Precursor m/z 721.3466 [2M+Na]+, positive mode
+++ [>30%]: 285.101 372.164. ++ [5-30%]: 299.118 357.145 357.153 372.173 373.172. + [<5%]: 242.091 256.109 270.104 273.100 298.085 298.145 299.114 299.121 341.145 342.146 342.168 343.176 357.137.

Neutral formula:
C21H23N3O2
Give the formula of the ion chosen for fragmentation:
C42H46N6NaO4+
Determine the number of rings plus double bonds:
12
Any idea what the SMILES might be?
CON1CCC(C(=O)Nc2c(-c3ccccc3)[nH]c3ccccc23)CC1
Which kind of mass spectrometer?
Bruker timsTOF Pro 2
CE:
60 eV
Collision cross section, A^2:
252.0
